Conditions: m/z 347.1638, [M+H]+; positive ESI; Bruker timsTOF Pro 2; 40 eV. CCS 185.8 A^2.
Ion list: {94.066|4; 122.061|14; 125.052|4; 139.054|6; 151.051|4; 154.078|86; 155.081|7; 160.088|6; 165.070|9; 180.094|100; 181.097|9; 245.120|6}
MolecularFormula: C16H19FN6O2. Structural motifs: lactam, pyrimidine, aryl fluoride. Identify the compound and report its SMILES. CCc1ncnc(N2CC(N3CC(c4nc(C)no4)CC3=O)C2)c1F.
